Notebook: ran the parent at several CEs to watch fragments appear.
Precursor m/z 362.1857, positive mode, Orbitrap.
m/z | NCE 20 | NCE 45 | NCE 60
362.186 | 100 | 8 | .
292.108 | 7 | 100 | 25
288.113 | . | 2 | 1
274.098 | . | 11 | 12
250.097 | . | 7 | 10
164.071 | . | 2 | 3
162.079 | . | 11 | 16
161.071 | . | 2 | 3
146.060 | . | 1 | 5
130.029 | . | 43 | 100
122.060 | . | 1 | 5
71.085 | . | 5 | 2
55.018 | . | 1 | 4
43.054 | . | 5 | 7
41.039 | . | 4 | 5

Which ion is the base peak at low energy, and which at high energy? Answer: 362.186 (C22H24N3O2+) and 130.029 (C8H4NO+), respectively.
ADDUCT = [M+H]+
FRAGMENTS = 292.108 C17H14N3O2+; 274.098 C17H12N3O+; 250.097 C15H12N3O+; 162.079 C9H10N2O+; 130.029 C8H4NO+
FORMULA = C22H23N3O2
SMILES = CC(C)CCN1C(=O)CCc2cc(NC(=O)c3ccc(C#N)cc3)ccc21
